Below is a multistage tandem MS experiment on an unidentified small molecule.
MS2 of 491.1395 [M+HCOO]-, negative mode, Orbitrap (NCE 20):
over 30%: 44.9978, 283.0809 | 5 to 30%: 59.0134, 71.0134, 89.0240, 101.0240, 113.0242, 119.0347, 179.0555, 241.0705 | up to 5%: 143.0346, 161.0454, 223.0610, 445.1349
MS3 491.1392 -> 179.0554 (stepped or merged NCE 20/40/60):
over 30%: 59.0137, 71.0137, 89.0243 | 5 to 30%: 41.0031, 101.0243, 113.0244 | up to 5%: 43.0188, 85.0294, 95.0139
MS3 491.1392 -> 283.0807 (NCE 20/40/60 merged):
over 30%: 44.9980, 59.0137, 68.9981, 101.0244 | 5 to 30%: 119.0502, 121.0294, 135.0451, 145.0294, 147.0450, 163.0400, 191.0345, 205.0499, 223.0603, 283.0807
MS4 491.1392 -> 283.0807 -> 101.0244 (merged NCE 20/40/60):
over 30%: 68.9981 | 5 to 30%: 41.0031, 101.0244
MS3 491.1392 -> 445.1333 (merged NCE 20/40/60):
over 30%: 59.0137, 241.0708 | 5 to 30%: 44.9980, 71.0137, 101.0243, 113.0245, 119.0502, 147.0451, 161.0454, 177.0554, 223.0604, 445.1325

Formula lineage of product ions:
C20H27O14- -(C14H16O8)-> C6H11O6-
C20H27O14- -(C7H12O7)-> C13H15O7- -(C9H10O4)-> C4H5O3-
C20H27O14- -(CH2O2)-> C19H25O12-
Deduce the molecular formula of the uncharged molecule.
C19H26O12
Assign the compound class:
Prenol lipids / Terpene glycosides
Which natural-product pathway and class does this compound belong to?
Terpenoids / Monoterpenoids / Iridoids monoterpenoids
Annotated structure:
COC(=O)C1=COC(OC2OC(CO)C(O)C(O)C2O)C2C(COC(C)=O)=CC(O)C12
Title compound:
Daphylloside
Most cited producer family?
Rubiaceae
